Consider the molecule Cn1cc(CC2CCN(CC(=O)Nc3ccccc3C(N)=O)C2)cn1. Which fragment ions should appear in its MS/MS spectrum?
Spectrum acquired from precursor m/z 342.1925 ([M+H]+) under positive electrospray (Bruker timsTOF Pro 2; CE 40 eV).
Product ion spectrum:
tall, above 30% of base peak:
95.0615 [C5H7N2+],135.0928 [C8H11N2+],178.1347 [C10H16N3+]
short, below 5%:
82.0658 [C5H8N+],94.0654 [C6H8N+],108.0814 [C7H10N+],120.0686 [C7H8N2+],133.0761 [C8H9N2+]
